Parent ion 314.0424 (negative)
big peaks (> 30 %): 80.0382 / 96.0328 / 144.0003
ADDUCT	[M-H]-
CANDIDATE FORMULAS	C12H11F2N3O3S (+2.4 ppm), C9H10ClN7O4 (+4.4 ppm), C12H14ClF4NS (+8.0 ppm), C7H15ClF4N3O2P (-9.5 ppm), C18H9N3OS (+9.7 ppm); 71 CHNOPSFCl formulas within 10 ppm
FORMULA	C12H11F2N3O3S
PRECURSOR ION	C12H10F2N3O3S-
FRAGMENTS	80.0382 C4H4N2-
RDBE	8
SMILES	Cc1[nH]ncc1S(=O)(=O)N1CCOc2cc(F)c(F)cc21
NAME	6,7-difluoro-4-[(5-methyl-1H-pyrazol-4-yl)sulfonyl]-3,4-dihydro-2H-1,4-benzoxazine
INSTRUMENT	Bruker timsTOF Pro 2
COLLISION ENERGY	40 eV
CCS	158.1
